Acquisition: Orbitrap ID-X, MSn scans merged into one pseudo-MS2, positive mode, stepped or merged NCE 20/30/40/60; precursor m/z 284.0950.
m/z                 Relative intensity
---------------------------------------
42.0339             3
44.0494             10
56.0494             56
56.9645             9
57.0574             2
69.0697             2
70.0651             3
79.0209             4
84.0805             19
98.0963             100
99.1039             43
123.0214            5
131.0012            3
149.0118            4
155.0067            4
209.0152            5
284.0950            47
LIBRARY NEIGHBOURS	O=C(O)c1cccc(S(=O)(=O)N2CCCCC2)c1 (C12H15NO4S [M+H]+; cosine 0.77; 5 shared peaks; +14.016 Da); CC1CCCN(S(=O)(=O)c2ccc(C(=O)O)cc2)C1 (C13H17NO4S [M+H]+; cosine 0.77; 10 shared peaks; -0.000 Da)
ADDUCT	[M+H]+
FORMULA	C13H17NO4S
SMILES	S(=O)(=O)(c1ccc(C(=O)O)cc1)N1CCC(C)CC1
